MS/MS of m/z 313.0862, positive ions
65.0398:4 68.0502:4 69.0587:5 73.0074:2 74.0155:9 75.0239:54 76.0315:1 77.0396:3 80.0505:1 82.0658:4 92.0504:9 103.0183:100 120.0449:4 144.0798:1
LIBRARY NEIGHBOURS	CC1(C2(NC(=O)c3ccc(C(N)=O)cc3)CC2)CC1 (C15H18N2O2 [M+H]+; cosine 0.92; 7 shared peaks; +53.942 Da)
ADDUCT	[M+H]+
CANDIDATE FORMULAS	C13H16N2O5S (+3.0 ppm), C9H16N2O10 (-5.0 ppm), C10H14F2N2O7 (+6.5 ppm), C13H19ClF2O2S (+8.6 ppm), C10H12N6O6 (-9.3 ppm); 67 CHNOPSFCl formulas within 10 ppm
FORMULA	C13H16N2O5S
PRECURSOR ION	C13H17N2O5S+
SMILES	NC(=O)c1ccc(S(=O)(=O)N2CCC(CC(=O)O)C2)cc1
INSTRUMENT	Bruker timsTOF Pro 2
COLLISION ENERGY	60 eV
CCS	168.0
